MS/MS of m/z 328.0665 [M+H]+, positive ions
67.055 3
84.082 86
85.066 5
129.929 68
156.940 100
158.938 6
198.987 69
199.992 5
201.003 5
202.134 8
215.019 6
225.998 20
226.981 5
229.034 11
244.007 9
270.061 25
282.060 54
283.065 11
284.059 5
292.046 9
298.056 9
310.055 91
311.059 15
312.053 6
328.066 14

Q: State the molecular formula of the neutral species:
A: C13H18BrN3O2
Q: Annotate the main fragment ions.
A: 310.055 C13H17BrN3O+; 282.060 C12H17BrN3+; 198.987 C7H8BrN2+; 156.940 C4H2BrN2+; 84.082 C5H10N+
Q: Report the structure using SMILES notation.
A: CC(C)c1ncc(Br)c(C(=O)NC2(CCO)CC2)n1
Q: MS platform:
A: Bruker timsTOF Pro 2
Q: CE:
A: stepped 20/40/60 eV
Q: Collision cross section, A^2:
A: 167.4
